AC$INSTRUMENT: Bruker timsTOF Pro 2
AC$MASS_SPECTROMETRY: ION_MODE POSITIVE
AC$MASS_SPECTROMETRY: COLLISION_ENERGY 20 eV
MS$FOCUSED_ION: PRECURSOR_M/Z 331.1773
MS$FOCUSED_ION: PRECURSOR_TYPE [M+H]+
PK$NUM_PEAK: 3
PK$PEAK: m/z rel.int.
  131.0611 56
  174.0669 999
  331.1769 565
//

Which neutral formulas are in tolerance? C15H27N2O4P (-2.5 ppm), C17H22N4O3 (+2.5 ppm), C9H26N6O5S (+4.5 ppm), C12H23ClN8O (+5.1 ppm), C11H23N8O2P (+5.6 ppm); 39 CHNOPSFCl formulas within 10 ppm. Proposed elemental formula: C17H22N4O3. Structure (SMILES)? O=C(NCc1cn2ccccc2n1)N1CCOC2(CCCOC2)C1.
